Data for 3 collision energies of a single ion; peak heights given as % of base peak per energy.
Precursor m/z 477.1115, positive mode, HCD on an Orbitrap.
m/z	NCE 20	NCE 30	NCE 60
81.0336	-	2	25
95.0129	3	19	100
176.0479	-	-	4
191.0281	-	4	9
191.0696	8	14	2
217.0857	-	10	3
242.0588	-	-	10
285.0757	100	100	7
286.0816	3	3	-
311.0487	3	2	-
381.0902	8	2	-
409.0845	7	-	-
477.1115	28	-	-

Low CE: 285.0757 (C16H13O5+) most intense. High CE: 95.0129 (C5H3O2+) most intense.
adduct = [M+H]+
formula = C25H20N2O6S
smiles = COc1ccc(OC)c(C2C(C(=O)c3ccco3)=C(O)C(=O)N2c2nc3ccc(C)cc3s2)c1
